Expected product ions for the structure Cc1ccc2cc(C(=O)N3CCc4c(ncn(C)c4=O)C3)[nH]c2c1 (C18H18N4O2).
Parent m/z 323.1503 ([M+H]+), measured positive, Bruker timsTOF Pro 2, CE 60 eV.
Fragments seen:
#peak_mz	Rel. Int. %	assignment
65.0391	31
77.0388	10	C6H5+
80.0499	47
92.0497	34
94.0653	6
103.0546	100
107.0608	6	C6H7N2+
108.0448	15	C6H6NO+
123.0559	6	C6H7N2O+
130.0655	30	C9H8N+
149.0719	10	C8H9N2O+
158.0603	17	C10H8NO+
Ion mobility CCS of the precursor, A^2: 181.7
